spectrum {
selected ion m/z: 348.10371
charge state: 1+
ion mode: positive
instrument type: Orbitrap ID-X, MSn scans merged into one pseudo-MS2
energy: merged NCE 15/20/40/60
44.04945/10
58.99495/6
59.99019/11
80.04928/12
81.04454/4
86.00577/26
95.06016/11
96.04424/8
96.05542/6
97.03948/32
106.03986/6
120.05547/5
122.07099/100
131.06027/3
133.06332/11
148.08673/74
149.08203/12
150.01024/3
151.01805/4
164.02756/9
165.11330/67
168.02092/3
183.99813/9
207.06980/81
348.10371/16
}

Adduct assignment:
[M+H]+
Give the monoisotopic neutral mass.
347.0971
State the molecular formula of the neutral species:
C16H18ClN5S
Functional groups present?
aniline nitrogen, benzene ring, piperazine, pyrimidine, aryl chloride
Please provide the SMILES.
Cc1cc(Cl)ccc1NC(=S)N1CCN(c2ncccn2)CC1
